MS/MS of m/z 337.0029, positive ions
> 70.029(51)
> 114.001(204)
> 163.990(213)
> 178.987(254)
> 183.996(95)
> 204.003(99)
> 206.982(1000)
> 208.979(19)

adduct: [M+H]+
formula: C12H8ClF3N2O2S
groups: amide; benzene ring; thiazole; trifluoromethyl; aryl chloride
smiles: O=C(NCc1csc(=O)[nH]1)c1ccc(Cl)cc1C(F)(F)F
instrument: Bruker timsTOF Pro 2
collision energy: 40 eV
ccs: 169.2
